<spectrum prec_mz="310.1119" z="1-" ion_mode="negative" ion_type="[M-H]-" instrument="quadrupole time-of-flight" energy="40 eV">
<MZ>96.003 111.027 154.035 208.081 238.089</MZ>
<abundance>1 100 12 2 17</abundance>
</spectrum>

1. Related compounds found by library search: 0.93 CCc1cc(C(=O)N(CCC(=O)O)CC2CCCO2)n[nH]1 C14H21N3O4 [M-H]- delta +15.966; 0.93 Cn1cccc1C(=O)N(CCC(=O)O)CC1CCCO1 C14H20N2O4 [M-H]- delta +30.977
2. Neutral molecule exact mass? 311.1191
3. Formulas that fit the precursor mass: C15H21NO4S (+0.2 ppm), C13H23F2NOS2 (+0.8 ppm), C16H14FN5O (+3.0 ppm), C9H22N5O3PS (+3.5 ppm), C12H22FNO5S (-3.5 ppm); 34 CHNOPSFCl formulas within 10 ppm
4. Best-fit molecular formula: C15H21NO4S
5. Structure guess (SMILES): Cc1cc(C(=O)N(CCC(=O)O)CC2CCCO2)c(C)s1
